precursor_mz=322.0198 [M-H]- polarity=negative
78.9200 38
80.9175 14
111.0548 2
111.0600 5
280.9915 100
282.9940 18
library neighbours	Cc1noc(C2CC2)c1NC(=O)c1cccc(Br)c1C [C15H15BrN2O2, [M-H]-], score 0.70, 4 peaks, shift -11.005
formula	C13H14BrN3O2
precursor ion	C13H13BrN3O2-
smiles	Cc1noc(C)c1NC(=O)NCc1ccc(Br)cc1
instrument	Bruker timsTOF Pro 2
collision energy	20 eV
ccs	180.6
